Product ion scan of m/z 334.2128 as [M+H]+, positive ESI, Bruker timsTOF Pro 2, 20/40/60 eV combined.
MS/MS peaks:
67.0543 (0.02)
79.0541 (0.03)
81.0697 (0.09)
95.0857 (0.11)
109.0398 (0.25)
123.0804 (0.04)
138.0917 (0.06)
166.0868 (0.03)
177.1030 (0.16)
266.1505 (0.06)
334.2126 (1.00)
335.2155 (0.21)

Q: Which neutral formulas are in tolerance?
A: C18H27N3O3 (+0.8 ppm), C18H30ClF2N (+6.1 ppm), C16H24FN7 (-6.6 ppm), C15H31N3O3S (-9.3 ppm); 16 CHNOPSFCl formulas within 10 ppm
Q: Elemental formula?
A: C18H27N3O3
Q: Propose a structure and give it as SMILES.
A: C1CCCC1c1cc(C(=O)N2CCC(CCC(=O)O)CC2)n(C)n1
Q: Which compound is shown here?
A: 3-[1-(3-cyclopentyl-1-methyl-1H-pyrazole-5-carbonyl)piperidin-4-yl]propanoic acid
